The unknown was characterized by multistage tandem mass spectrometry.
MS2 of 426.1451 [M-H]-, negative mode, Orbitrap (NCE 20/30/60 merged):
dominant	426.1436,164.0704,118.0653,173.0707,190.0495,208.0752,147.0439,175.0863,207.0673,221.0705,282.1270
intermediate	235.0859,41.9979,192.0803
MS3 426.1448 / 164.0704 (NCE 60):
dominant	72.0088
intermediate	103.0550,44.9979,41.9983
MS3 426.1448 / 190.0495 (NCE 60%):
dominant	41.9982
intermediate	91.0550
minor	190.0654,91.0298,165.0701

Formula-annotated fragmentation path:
C25H20N3O4-, minus C15H12N2O gives C10H8NO3-
- Formula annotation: C25H21N3O4
- Report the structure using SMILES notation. C(Cc1ccccc1)(NC(=O)Cn1nc(-c2cccc3ccccc23)ccc1=O)C(=O)O
